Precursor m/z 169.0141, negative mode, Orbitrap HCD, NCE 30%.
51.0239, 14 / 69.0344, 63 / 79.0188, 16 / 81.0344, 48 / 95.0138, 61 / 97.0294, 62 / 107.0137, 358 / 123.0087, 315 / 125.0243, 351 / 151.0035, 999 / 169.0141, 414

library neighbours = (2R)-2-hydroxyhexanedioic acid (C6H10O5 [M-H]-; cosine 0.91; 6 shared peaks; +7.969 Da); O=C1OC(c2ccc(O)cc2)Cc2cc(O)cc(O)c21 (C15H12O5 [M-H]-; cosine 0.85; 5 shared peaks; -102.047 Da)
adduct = [M-H]-
neutral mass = 170.0215
formula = C7H6O5
fragments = 151.0035 C7H3O4-; 125.0243 C6H5O3-; 123.0087 C6H3O3-; 107.0137 C6H3O2-; 97.0294 C5H5O2-
neutral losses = H2O (water) to 151.0035, CO2 (carbon dioxide) to 125.0243, CH2O2 (formic acid (or H2O + CO)) to 123.0087
rdbe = 5
smiles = O=C(O)c1ccc(O)c(O)c1O
name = 2,3,4-TRIHYDROXYBENZOIC ACID
